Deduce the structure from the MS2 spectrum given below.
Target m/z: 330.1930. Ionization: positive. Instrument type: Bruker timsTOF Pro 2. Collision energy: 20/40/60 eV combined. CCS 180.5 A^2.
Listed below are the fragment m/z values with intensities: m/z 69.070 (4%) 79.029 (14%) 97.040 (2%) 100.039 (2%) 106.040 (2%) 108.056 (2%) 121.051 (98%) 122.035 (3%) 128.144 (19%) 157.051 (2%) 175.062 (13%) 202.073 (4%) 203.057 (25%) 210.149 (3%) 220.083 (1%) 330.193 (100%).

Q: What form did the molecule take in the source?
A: [M+H]+
Q: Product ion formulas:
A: 203.057 C9H7N4O2+, 175.062 C8H7N4O+, 128.144 C8H18N+, 121.051 C5H5N4+, 79.029 C4H3N2+
Q: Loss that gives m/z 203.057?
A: C8H17N
Q: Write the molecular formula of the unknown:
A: C17H23N5O2
Q: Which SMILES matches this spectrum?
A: CC1CCCC(C)N(C(=O)CCc2nc(-c3ncccn3)no2)C1
